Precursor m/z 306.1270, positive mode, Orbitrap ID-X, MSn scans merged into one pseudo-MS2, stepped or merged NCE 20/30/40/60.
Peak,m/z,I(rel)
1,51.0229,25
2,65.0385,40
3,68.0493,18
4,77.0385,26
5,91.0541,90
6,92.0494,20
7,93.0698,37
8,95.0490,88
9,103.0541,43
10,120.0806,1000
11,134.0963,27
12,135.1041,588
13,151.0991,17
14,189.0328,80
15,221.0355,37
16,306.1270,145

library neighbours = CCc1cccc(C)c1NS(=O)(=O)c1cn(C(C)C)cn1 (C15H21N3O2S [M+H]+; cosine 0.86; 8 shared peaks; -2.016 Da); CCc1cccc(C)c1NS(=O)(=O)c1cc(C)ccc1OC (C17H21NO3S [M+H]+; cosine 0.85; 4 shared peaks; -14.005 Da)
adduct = [M+H]+
formula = C15H19N3O2S
groups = aniline nitrogen, sulfonamide, benzene ring, imidazole
smiles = N(c1c(C)cccc1CC)S(=O)(=O)c1cnc2n1CCC2
